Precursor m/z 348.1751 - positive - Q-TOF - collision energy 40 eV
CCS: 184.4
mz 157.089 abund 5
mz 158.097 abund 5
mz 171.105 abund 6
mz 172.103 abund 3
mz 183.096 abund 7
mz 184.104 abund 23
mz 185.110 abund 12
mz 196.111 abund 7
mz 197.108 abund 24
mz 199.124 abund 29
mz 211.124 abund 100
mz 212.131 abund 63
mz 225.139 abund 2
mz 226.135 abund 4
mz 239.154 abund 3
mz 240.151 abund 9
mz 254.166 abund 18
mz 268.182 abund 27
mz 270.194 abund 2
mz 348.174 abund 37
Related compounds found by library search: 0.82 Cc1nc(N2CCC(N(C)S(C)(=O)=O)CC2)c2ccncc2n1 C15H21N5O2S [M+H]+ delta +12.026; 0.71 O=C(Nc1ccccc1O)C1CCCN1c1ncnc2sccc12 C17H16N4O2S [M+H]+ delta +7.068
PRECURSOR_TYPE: [M+H]+
Mass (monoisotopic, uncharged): 347.1667
Q: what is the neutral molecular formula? C18H25N3O2S
SMILES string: Cc1cnc2c(C)cccc2c1N1CCC(N(C)S(C)(=O)=O)CC1
